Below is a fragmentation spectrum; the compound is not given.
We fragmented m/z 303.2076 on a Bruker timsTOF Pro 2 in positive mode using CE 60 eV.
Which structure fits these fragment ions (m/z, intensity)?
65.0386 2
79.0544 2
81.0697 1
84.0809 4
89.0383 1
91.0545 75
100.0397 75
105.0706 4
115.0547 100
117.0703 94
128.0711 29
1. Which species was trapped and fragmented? [M+H]+
2. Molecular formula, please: C18H26N2O2
3. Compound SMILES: CC1CCCC(c2ccccc2)N1CCCN1CCOC1=O
